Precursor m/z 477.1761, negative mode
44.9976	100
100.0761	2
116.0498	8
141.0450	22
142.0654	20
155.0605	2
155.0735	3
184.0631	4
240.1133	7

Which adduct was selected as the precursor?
[M+HCOO]-
Enter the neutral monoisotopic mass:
432.1798
MolecularFormula:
C24H24N4O4
Assign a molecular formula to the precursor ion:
C25H25N4O6-
Which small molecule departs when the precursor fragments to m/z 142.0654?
C15H17N3O6
Annotation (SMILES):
c1ccc2c(c1)cc(-c1nnc(CC(C)C)o1)n2CC(=O)NCc1ccc2c(c1)OCO2
Instrument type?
Orbitrap ID-X
Collision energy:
60% (normalized)
